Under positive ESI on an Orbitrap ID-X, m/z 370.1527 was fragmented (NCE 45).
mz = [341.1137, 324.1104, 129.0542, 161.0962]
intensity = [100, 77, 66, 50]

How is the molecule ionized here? [M+Na]+
Exact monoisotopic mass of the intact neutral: 347.1634
Predicted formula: C21H21N3O2
Fragmentation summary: 341.1137 C19H16N3NaO2+, 324.1104 C19H15N3NaO+, 129.0542 C7H8NNa+
Structure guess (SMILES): CCOc1ccc2ccccc2c1C=NNC(=O)c1ccc(CC)cn1
